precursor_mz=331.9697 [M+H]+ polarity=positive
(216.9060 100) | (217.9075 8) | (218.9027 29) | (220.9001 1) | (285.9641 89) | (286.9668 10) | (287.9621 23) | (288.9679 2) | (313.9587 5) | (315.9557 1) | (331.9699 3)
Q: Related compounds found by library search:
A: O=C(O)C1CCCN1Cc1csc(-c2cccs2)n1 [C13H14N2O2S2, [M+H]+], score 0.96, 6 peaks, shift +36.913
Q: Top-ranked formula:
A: C12H11BrClNO3
Q: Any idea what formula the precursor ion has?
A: C12H12BrClNO3+
Q: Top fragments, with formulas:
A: 313.9587 C12H10BrClNO2+; 285.9641 C11H10BrClNO+; 216.9060 C7H3BrClO+
Q: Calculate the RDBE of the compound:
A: 7
Q: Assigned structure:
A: O=C(NC1(C(=O)O)CCC1)c1cc(Br)ccc1Cl
Q: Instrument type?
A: Bruker timsTOF Pro 2
Q: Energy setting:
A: 20 eV
Q: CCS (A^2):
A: 161.9
